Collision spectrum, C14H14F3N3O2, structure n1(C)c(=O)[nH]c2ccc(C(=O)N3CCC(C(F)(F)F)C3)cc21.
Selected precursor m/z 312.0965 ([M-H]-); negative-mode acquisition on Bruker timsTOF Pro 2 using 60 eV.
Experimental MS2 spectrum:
No.                   m/z                   Relative intensity
1                     132.034               33
2                     146.049               100
3                     160.064               5
4                     172.053               13
5                     183.015               5
6                     191.029               3
7                     297.072               27
Ion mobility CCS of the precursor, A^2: 172.7
